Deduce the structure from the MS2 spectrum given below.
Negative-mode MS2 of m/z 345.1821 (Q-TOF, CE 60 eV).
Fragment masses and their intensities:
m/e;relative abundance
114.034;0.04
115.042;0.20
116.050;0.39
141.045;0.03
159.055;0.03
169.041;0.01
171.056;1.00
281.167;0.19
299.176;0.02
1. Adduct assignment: [M+HCOO]-
2. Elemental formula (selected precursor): C19H25N2O4-
3. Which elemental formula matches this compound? C18H24N2O2
4. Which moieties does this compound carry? amide, alcohol, benzene ring, indole
5. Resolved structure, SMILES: O=C(NCC1(CCO)CCCCC1)c1ccc2cc[nH]c2c1
